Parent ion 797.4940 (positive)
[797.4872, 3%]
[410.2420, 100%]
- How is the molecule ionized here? [2M+Na]+
- Formula: C22H33N3O3
- Which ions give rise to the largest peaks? 410.2420 C22H33N3NaO3+
- Which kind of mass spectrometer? Bruker timsTOF Pro 2
- Which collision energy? 20 eV
- CCS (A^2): 288.8
